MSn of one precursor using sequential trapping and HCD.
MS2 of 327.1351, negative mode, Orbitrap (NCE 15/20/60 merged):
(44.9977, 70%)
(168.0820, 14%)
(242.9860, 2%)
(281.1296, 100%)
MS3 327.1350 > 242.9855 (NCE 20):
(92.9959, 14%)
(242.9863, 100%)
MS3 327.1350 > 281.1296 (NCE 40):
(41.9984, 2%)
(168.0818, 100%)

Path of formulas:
C18H19N2O4- -(CH2O2)-> C17H17N2O2-
ADDUCT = [M+HCOO]-
FORMULA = C17H18N2O2
SMILES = Cc1cccc(-c2cncc(C(=O)NC3CCOC3)c2)c1
